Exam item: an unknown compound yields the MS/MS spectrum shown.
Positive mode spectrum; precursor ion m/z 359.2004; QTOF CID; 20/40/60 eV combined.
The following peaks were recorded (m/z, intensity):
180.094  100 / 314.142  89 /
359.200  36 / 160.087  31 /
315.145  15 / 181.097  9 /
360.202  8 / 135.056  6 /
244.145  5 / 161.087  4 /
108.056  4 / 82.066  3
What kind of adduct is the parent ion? [M+H]+
Provide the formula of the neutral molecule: C18H23FN6O
Give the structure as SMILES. CN(C)C(=O)c1ccc(N(C)CC2CC(F)CN2c2ccncn2)nc1
